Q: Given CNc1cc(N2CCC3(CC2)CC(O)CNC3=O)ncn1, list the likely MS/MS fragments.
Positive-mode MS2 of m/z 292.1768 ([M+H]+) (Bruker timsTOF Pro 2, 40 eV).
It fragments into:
INTENSE (over 30%) | 292.178 137.083
MODERATE (5 to 30%) | 125.083 274.167 168.103 151.098 219.125
FAINT (up to 5%) | 290.162 191.130 229.145 120.081 122.097 163.099 124.076 227.130 203.130
